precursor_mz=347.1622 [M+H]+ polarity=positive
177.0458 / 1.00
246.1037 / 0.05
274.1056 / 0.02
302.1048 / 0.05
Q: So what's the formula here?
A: C16H19FN6O2
Q: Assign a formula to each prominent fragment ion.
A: 302.1048 C14H13FN5O2+
Q: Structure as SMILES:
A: Cc1nnnn1-c1ccc(C(=O)N2CCCC2C(=O)N(C)C)c(F)c1
Q: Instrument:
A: Orbitrap ID-X
Q: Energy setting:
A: NCE 15
